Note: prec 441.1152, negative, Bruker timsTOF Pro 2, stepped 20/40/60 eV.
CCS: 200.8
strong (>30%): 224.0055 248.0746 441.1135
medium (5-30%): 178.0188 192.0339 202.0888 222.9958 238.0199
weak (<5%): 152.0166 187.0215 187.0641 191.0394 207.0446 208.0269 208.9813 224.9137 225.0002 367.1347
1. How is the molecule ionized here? [M-H]-
2. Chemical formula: C22H23ClN4O2S
3. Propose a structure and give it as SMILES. COc1ccc(C(NC(=O)CSc2nnc(-c3ccc(Cl)cc3)n2C)C2CC2)cc1
